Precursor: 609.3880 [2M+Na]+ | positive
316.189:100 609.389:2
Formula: C17H27NO3
Rdbe: 5
Instrument: Bruker timsTOF Pro 2
Collision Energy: 20 eV
Ccs: 244.8
